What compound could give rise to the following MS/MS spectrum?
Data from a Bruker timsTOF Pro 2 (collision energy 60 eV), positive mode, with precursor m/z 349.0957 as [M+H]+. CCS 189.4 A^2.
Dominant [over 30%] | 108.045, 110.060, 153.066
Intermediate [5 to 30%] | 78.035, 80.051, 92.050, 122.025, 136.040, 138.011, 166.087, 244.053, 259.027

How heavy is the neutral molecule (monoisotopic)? 348.0877. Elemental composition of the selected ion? C17H18ClN2O4+. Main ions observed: 153.066 C7H9N2O2+, 122.025 C6H4NO2+, 110.060 C6H8NO+, 108.045 C6H6NO+, 80.051 C5H6N+. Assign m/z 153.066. C7H9N2O2+. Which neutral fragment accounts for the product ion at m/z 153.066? C10H9ClO2. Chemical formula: C17H17ClN2O4. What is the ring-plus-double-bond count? 10. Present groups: carboxylic acid; amide; benzene ring; pyridine; aryl chloride. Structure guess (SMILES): CCC(NC(=O)c1ccc(=O)n(C)c1)(C(=O)O)c1ccc(Cl)cc1.
